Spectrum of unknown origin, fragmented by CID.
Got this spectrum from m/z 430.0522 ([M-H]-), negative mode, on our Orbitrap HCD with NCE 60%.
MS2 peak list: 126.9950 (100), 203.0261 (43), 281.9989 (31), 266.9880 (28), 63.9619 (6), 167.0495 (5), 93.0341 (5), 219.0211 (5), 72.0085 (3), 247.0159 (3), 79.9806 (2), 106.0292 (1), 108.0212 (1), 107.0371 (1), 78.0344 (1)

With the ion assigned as [M-H]-, the free molecule has mass 430.0522 + 1.0073 = 431.0595.
Formula: C21H18ClNO5S, +0.1 ppm, RDBE 13 (one of 142 candidates at 5 ppm).
Sub-formulas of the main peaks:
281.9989 C12H9ClNO3S-, loss of C9H8O2
266.9880 C12H8ClO3S-, loss of C9H9NO2
203.0261 C12H8ClO-, loss of C9H9NO4S
167.0495 C12H7O-, loss of C9H10ClNO4S
126.9950 C6H4ClO-, loss of C15H13NO4S
93.0341 C6H5O-, loss of C15H12ClNO4S
63.9619 O2S-, loss of C21H17ClNO3
Hence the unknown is O=C(O)C(Cc1ccccc1)NS(=O)(=O)c1ccc(Oc2ccccc2Cl)cc1, corresponding to C21H18ClNO5S.
